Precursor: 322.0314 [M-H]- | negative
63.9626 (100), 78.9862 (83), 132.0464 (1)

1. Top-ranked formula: C15H14ClNO3S
2. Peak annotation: 78.9862 CH3O2S-; 63.9626 O2S-
3. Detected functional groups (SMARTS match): amide; sulfone; benzene ring; aryl chloride
4. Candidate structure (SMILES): CS(=O)(=O)Cc1ccccc1NC(=O)c1cccc(Cl)c1
5. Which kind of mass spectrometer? Bruker timsTOF Pro 2
6. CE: 60 eV
7. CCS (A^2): 170.7
